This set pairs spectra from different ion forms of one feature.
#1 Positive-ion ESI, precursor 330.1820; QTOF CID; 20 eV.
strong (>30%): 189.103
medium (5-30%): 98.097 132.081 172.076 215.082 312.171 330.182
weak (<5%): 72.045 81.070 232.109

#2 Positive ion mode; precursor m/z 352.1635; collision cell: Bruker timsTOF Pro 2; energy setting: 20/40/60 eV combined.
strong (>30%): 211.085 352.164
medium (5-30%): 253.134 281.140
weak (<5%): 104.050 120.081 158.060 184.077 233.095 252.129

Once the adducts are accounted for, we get 329.1747 from 330.1820 as [M+H]+; 329.1743 from 352.1635 as [M+Na]+.
- Formula: C18H23N3O3
- Formula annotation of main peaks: from the [M+Na]+ precursor, 211.085 C11H12N2NaO+, 158.060 C10H8NO+
- Annotated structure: Cc1ccc(-c2cc(CNC(=O)NC3CCC(O)CC3)on2)cc1
